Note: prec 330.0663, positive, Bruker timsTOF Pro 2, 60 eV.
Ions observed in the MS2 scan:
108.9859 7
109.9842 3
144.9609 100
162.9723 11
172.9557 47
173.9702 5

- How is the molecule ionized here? [M+H]+
- Monoisotopic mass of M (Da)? 329.0585
- Precursor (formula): C15H18Cl2NO3+
- Which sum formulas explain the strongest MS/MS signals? 172.9557 C7H3Cl2O+, 144.9609 C6H3Cl2+, 108.9859 C6H2Cl+
- Peak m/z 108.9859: C6H2Cl+
- Which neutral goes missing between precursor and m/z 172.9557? C8H15NO2
- Molecular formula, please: C15H17Cl2NO3
- IHD? 7
- Predicted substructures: carboxylic acid, amide, benzene ring, piperidine, aryl chloride
- Annotation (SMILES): O=C(O)CCC1CCCN(C(=O)c2ccc(Cl)cc2Cl)C1
